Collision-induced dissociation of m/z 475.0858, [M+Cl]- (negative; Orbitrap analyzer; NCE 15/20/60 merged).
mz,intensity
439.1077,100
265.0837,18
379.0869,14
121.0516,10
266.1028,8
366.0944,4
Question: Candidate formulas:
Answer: C21H18ClFN6O2 (0.0 ppm), C25H20F3O2P (+2.5 ppm), C24H17ClN6O (+2.6 ppm), C11H26FN4O9PS (+5.0 ppm); 143 CHNOPSFCl formulas within 5 ppm
Question: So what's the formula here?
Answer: C21H18ClFN6O2
Question: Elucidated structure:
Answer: Cn1nccc1Nc1nccc(-c2ccn(C(CO)c3ccc(Cl)c(F)c3)c(=O)c2)n1
Question: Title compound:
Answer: Ravoxertinib
